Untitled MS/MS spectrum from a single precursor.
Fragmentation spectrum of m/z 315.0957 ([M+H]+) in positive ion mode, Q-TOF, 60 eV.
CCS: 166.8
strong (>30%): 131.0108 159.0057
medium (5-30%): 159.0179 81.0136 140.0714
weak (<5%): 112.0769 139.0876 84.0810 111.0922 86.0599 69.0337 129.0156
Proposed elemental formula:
C14H13F3N2O3
Canonical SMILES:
O=C(NCCN1C(=O)CCCC1=O)c1cc(F)c(F)c(F)c1
